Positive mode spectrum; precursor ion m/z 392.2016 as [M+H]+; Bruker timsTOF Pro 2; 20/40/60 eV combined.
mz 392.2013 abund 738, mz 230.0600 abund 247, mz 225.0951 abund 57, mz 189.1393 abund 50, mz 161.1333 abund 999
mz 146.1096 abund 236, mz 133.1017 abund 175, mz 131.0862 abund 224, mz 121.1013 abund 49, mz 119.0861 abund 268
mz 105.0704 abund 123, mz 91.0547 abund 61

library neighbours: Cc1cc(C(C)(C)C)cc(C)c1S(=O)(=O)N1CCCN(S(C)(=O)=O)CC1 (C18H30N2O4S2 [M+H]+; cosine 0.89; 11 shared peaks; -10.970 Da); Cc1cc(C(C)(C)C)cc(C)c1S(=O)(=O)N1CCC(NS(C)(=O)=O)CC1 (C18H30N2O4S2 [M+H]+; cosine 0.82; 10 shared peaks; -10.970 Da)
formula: C20H29N3O3S
groups: sulfonamide; benzene ring; piperidine
name: 1-(4-tert-butyl-2,6-dimethylbenzenesulfonyl)-3-(3-methyl-1,2,4-oxadiazol-5-yl)piperidine
smiles: c1(C)noc(C2CCCN(S(=O)(=O)c3c(C)cc(C(C)(C)C)cc3C)C2)n1
